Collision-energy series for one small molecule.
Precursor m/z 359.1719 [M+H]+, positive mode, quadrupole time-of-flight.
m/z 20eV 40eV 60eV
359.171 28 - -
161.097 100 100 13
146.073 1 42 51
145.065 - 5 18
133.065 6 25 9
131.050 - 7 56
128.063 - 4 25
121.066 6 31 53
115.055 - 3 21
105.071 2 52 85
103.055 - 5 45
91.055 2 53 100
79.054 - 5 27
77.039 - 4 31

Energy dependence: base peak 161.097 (C11H13O+) at low CE -> 91.055 (C7H7+) at high CE.
FRAGMENTS	161.097 C11H13O+; 145.065 C10H9O+; 133.065 C9H9O+; 131.050 C9H7O+; 128.063 C10H8+; 121.066 C8H9O+; 115.055 C9H7+; 105.071 C8H9+
FORMULA	C18H22N4O4
SMILES	COc1ccccc1C1(CNC(=O)c2cn(C3COCC3O)nn2)CC1
